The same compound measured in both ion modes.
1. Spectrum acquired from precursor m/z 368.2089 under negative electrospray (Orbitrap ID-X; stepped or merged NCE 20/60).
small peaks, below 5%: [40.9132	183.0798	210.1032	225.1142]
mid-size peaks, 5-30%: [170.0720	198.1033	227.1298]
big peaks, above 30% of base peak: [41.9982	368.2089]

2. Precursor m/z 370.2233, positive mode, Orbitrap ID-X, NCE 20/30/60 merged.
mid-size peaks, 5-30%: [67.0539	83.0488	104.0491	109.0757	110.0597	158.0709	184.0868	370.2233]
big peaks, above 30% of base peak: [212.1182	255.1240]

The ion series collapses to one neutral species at 369.2162 from 368.2089 as [M-H]-; 369.2160 from 370.2233 as [M+H]+.
Formula	C20H27N5O2
Fragments	from the [M+H]+ precursor, 255.1240 C14H15N4O+, 212.1182 C13H14N3+, 109.0757 C6H9N2+, 83.0488 C5H7O+, 67.0539 C5H7+
Smiles	CN(C(=O)N1CCC(c2nc(-c3ccccc3)n[nH]2)CC1)C1CCOCC1
